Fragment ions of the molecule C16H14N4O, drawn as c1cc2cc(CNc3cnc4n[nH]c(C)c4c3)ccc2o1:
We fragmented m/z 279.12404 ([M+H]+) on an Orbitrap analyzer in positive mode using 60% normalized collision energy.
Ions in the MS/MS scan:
131.04959 [100] C9H7O+,
148.07494 [17],
121.06385 [13],
103.05450 [5] C8H7+,
95.04938 [5],
120.05598 [4] C6H6N3+,
107.04812 [3]
